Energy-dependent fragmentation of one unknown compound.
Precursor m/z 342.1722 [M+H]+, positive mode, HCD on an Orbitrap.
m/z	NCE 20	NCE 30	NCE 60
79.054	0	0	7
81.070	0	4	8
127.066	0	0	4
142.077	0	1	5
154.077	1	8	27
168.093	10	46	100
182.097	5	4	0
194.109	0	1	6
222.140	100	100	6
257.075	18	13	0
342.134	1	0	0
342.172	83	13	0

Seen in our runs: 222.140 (C12H17FN3+) tops the low-energy scan, 168.093 (C8H11FN3+) tops the high-energy scan.
- Which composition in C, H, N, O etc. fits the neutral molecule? C18H20FN5O
- Write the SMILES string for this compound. CCc1ncnc(N2CCCC(COc3cc(C#N)ccn3)C2)c1F
